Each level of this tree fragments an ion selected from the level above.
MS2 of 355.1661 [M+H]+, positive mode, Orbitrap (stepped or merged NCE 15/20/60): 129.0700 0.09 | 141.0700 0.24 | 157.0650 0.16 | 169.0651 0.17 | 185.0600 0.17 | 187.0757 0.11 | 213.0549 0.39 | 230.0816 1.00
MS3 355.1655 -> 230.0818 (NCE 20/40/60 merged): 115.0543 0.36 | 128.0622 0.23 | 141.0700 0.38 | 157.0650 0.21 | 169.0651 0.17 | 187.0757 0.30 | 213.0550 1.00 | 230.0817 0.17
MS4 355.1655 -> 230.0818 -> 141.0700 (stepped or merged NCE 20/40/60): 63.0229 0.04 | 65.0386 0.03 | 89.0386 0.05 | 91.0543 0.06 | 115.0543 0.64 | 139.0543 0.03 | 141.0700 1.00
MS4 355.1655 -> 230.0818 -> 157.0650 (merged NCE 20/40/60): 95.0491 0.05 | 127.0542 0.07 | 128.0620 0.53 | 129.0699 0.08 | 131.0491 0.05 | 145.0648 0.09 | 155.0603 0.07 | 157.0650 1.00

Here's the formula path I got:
C20H23N2O4+ -(C7H11NO)-> C13H12NO3+ -(C2H3NO3)-> C11H9+
C20H23N2O4+ -(C7H11NO)-> C13H12NO3+ -(C2H3NO2)-> C11H9O+
FORMULA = C20H22N2O4
CLASS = Benzene and substituted derivatives / Biphenyls and derivatives
SMILES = NC(=O)c1cccc(-c2cc(OC(=O)NC3CCCCC3)ccc2O)c1
